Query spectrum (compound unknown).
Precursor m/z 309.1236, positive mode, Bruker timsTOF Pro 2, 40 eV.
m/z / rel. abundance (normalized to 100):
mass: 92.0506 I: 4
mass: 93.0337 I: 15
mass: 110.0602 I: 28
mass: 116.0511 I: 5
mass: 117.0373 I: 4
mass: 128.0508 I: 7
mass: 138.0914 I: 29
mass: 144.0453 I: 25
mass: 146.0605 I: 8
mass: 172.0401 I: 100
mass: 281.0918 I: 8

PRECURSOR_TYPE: [M+H]+
MolecularFormula: C18H16N2O3
Q: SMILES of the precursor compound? O(CC)c1cccc(NC(=O)c2c[nH]c(=O)c3ccccc23)c1
